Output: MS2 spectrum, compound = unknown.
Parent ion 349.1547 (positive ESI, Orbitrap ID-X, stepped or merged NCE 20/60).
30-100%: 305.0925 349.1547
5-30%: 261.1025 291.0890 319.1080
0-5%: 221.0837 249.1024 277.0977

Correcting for [M+H]+, the parent compound comes out at 349.1547 - 1.0073 = 348.1474 Da.
Mass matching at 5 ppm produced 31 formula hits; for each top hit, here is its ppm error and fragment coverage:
C21H20N2O3 +0.1 ppm, 100%
C12H22FN6O3P -0.2 ppm, 98%
C13H21F5N2O3 +0.5 ppm, 100%
C13H22ClFN6O2 -0.7 ppm, 98%
C11H18F2N8O3 +1.2 ppm, 98%
Equal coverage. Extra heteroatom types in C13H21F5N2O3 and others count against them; C21H20N2O3 stands (+0.1 ppm, RDBE 13).
Annotated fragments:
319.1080 C19H15N2O3+, loss of C2H6
305.0925 C18H13N2O3+, loss of C3H8
277.0977 C17H13N2O2+, loss of C4H8O
261.1025 C17H13N2O+, loss of C4H8O2
Structure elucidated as CCN(CC)c1ccc2cc(-c3nc4cc(C)ccc4o3)c(=O)oc2c1; its formula is C21H20N2O3.
